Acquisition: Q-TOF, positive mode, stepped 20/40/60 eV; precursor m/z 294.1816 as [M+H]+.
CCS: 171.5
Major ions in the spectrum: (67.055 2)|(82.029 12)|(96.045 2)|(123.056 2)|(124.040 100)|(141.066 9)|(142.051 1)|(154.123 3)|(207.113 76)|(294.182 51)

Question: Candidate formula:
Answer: C15H23N3O3
Question: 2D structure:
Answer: Cc1nc(C(=O)NC2CCCC2N2CCC(O)C2)c(C)o1
